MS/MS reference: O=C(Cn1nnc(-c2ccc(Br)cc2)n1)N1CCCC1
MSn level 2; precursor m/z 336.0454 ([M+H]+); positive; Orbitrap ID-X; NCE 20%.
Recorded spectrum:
major (> 30 %)	112.0753 [C6H10NO+],127.0861,308.0395,336.0453 [C13H15BrN5O+]
moderate (5–30 %)	70.0648 [C4H8N+],84.0804 [C5H10N+],96.0803 [C6H10N+],98.0596 [C5H8NO+]
